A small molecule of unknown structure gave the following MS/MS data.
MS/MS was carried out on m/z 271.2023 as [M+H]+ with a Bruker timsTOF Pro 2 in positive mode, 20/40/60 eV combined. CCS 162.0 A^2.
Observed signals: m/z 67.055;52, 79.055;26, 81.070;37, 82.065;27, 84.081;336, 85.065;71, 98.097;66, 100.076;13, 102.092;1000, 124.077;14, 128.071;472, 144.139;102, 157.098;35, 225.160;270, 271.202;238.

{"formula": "C14H26N2O3", "smiles": "CCOC1CC(CCNC(=O)N2CCCC2CO)C1", "name": "(2S)-N-[2-(3-ethoxycyclobutyl)ethyl]-2-(hydroxymethyl)pyrrolidine-1-carboxamide"}
